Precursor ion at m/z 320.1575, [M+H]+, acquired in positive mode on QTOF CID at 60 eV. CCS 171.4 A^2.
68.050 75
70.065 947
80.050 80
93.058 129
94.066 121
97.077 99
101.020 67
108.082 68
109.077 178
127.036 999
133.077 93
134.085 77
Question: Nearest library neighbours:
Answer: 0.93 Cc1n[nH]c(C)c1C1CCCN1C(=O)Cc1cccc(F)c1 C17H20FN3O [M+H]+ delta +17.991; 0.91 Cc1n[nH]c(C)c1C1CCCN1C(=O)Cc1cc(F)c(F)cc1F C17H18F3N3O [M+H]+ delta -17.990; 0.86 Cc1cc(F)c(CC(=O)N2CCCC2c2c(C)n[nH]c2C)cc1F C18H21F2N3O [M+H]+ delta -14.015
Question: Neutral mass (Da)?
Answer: 319.1496
Question: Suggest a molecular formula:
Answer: C17H19F2N3O
Question: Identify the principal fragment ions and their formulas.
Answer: 127.036 C7H5F2+; 94.066 C6H8N+; 70.065 C4H8N+
Question: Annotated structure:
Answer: Cc1n[nH]c(C)c1C1CCCN1C(=O)Cc1ccc(F)c(F)c1
